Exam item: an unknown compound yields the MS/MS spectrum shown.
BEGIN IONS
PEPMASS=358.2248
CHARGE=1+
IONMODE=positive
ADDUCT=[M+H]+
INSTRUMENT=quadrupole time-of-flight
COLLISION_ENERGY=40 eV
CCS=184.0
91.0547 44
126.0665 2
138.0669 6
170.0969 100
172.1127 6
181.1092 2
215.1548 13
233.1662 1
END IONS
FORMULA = C19H27N5O2
NAME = 1-benzyl-3-{[methyl({5H,6H,8H-[1,2,4]triazolo[3,4-c][1,4]oxazin-3-yl}methyl)amino]methyl}pyrrolidin-3-ol
SMILES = CN(Cc1nnc2n1CCOC2)CC1(O)CCN(Cc2ccccc2)C1
